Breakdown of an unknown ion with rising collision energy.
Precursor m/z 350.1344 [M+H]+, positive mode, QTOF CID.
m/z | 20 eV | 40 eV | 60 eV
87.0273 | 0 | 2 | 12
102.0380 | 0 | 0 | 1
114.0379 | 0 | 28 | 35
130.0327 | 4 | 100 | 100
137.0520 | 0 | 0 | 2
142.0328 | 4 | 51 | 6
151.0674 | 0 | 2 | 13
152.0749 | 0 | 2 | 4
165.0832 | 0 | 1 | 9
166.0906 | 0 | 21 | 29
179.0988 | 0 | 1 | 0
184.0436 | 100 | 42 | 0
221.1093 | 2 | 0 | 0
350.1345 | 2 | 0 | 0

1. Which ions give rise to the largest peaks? 184.0436 C8H10NO2S+, 151.0674 C8H8FN2+
2. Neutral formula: C17H20FN3O2S
3. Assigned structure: Cc1sc(=O)n(CCC(=O)N2CCN(C)c3cc(F)ccc32)c1C
